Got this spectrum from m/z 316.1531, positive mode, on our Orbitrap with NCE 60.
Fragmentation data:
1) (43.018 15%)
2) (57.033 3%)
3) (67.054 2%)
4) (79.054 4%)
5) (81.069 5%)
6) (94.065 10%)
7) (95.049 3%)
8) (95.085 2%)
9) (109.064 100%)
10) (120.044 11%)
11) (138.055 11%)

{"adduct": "[M+H]+", "formula": "C18H21NO4", "smiles": "CCOC(=O)c1ccc(NC(=O)CCc2ccc(CC)o2)cc1"}
